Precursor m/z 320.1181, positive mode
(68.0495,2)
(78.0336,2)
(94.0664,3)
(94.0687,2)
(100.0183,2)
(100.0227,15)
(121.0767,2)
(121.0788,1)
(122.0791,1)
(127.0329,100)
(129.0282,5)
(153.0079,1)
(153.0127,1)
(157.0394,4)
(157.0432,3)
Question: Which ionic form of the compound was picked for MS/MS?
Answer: [M+H]+
Question: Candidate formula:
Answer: C14H17N5O2S
Question: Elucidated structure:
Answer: O=C(Nc1nc2c(s1)COCC2)NC1CCc2[nH]ncc2C1
Question: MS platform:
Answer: Bruker timsTOF Pro 2
Question: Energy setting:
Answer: 60 eV
Question: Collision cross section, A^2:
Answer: 181.6
